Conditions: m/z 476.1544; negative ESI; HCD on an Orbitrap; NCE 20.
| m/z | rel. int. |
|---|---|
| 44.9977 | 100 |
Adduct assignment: [M+HCOO]-
Anyone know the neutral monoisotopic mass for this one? 431.1569
Formula: C21H20F3N5O2
Suggested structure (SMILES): Cn1cc(-n2cc(C(=O)N3CCN(c4cccc(C(F)(F)F)c4)CC3)ccc2=O)cn1
